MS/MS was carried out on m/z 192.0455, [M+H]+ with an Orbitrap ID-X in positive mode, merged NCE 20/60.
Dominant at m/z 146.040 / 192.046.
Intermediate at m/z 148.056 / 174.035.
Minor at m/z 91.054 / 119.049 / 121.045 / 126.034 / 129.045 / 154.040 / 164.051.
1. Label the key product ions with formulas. 174.035 C10H5FNO+, 164.051 C9H7FNO+, 148.056 C9H7FN+, 146.040 C9H5FN+
2. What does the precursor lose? H2O (water) to 174.035; CO (carbon monoxide) to 164.051; CO2 (carbon dioxide) to 148.056; CH2O2 (formic acid (or H2O + CO)) to 146.040
3. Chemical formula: C10H6FNO2
4. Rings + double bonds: 8
5. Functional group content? carboxylic acid, benzene ring, pyridine, aryl fluoride
6. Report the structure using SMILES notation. O=C(O)c1ccc(F)c2ccncc12
